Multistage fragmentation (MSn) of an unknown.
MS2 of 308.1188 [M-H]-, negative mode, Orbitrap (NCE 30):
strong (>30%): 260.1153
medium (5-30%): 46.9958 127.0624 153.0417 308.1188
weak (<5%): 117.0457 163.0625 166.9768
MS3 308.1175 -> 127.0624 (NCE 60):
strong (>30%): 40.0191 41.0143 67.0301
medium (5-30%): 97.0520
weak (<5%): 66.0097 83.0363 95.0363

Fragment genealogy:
C13H18N5O2S- -(C9H11NOS)-> C4H7N4O-
- What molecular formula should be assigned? C13H19N5O2S
- Structure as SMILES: O(C)Cc1nc(NC(=O)C(CCSC)n2cccc2)n[nH]1
